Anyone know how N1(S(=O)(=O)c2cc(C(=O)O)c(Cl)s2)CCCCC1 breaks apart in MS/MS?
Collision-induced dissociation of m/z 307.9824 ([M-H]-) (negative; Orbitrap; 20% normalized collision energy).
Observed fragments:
# s (30-100%)
114.941 [C4ClS-]
# m (5-30%)
263.991 [C9H11ClNO2S2-]; 200.030; 148.043 [C5H10NO2S-]
# w (0-5%)
228.015 [C9H10NO2S2-]
